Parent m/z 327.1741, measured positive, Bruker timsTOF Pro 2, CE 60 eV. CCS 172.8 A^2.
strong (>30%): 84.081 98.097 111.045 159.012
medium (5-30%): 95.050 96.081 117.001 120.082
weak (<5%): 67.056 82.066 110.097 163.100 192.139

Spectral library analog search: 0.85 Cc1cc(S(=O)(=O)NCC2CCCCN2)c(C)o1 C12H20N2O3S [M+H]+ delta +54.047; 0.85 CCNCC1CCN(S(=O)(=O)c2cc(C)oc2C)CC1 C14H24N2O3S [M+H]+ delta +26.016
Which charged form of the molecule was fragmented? [M+H]+
Which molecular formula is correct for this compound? C16H26N2O3S
MS2 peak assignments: 159.012 C6H7O3S+; 120.082 C8H10N+; 117.001 C4H5O2S+; 98.097 C6H12N+; 96.081 C6H10N+; 95.050 C6H7O+; 84.081 C5H10N+
Diagnostic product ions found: 84.081 = tetrahydropyridinium (piperidine type)
Proposed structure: Cc1cc(S(=O)(=O)N2CCC(CN3CCCC3)CC2)c(C)o1
